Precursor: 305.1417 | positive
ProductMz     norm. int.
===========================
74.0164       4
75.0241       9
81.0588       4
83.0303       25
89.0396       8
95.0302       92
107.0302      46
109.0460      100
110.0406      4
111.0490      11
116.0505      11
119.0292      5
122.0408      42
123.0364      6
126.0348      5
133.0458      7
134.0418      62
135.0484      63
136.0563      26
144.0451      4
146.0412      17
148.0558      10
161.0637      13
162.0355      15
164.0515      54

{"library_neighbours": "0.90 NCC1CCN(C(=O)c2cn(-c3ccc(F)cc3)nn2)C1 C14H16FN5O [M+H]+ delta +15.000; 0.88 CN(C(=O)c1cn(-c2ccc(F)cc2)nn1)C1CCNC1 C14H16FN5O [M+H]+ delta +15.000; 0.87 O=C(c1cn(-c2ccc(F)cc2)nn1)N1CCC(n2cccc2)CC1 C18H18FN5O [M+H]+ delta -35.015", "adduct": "[M+H]+", "neutral_mass": "304.1336", "candidate_formulas": "C10H20F4N4S (-0.2 ppm), C15H17FN4O2 (+2.9 ppm), C11H23ClF2N2O3 (-6.9 ppm); 34 CHNOPSFCl formulas within 10 ppm", "formula": "C15H17FN4O2", "fragments": "109.0460 C7H6F+, 95.0302 C6H4F+", "diagnostic_ions": "109.0460 = fluorobenzyl", "smiles": "CC1CN(C(=O)c2cn(-c3ccc(F)cc3)nn2)CC(C)O1", "instrument": "Bruker timsTOF Pro 2", "collision_energy": "60 eV", "ccs": "172.1"}
